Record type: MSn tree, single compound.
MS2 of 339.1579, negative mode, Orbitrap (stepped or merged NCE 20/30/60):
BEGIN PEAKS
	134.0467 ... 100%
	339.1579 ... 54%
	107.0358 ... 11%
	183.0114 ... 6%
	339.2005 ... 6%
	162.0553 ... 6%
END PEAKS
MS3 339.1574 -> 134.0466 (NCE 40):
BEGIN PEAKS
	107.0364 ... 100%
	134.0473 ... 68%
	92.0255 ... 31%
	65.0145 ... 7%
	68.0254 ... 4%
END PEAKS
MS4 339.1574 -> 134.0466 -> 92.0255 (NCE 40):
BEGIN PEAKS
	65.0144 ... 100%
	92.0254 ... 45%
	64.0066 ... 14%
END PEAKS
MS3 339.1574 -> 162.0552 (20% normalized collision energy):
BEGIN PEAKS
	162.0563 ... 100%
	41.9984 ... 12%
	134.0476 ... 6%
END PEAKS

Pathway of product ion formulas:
C17H19N6O2- -(C12H15NO2)-> C5H4N5- -(CH2N2)-> C4H2N3-
C17H19N6O2- -(C8H11N5)-> C9H8NO2-
{"adduct": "[M-H]-", "formula": "C17H20N6O2", "smiles": "COc1c(C)ccc(NC(=O)C(C)n2cnc3c(N)ncnc32)c1C", "name": "2-(6-amino-9H-purin-9-yl)-N-(3-methoxy-2,4-dimethylphenyl)propanamide"}
